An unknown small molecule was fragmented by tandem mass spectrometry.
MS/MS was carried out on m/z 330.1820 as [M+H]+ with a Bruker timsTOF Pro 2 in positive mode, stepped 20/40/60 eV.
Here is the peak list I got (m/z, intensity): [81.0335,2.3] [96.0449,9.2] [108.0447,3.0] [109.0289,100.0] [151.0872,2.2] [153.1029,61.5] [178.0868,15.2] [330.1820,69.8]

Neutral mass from [M+H]+: 330.1820 - 1.0073 = 329.1747 Da.
Note: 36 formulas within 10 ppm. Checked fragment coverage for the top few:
C15H24FN3O4 -1.1 ppm, 100%
C18H23N3O3 +2.4 ppm, 100%
C12H24N7O2P +5.5 ppm, 100%
Result: C18H23N3O3 (+2.4 ppm, RDBE 9). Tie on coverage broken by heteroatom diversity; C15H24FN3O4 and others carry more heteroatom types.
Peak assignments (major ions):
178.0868 C10H12NO2+, loss of C8H12N2O
153.1029 C8H13N2O+, loss of C10H11NO2
109.0289 C6H5O2+, loss of C12H19N3O
108.0447 C6H6NO+, loss of C12H18N2O2
96.0449 C5H6NO+, loss of C13H18N2O2
Possible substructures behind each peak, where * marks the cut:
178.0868 *C1CCN(C(=O)c2occc2C)C1
153.1029 *Oc1ccnc(CN(C)C)c1
109.0289 *C(=O)c1occc1C
108.0447 *Cc1cc(O*)ccn1
The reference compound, Cc1ccoc1C(=O)N1CCC(Oc2ccnc(CN(C)C)c2)C1, has the formula C18H23N3O3.
